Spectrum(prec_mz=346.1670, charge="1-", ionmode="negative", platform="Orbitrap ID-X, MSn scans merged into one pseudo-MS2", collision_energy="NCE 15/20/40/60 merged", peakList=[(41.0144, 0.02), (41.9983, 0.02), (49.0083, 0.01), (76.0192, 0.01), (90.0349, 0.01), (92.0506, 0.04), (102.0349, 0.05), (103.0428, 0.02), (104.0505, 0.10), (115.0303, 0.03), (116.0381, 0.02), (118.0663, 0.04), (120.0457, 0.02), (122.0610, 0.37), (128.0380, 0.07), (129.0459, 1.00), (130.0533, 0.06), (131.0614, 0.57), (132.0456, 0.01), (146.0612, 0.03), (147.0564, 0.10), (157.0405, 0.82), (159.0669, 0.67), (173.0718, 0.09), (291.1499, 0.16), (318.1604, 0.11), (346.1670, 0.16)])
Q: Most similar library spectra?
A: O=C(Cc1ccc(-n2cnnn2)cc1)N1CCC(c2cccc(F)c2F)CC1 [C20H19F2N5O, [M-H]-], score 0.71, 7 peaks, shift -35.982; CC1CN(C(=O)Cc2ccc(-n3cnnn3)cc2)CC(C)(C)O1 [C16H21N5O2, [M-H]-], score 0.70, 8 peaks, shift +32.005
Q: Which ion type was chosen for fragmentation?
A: [M-H]-
Q: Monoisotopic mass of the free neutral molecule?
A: 347.1746
Q: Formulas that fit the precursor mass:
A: C12H25N7O3S (+0.9 ppm), C20H21N5O (-1.0 ppm), C17H30FNOS2 (-2.9 ppm), C13H27F2NO7 (-3.7 ppm); 19 CHNOPSFCl formulas within 5 ppm
Q: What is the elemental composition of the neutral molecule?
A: C20H21N5O
Q: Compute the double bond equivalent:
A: 13
Q: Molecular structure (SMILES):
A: CC1(c2ccccc2)CC(NC(=O)Cc2ccc(-n3cnnn3)cc2)C1
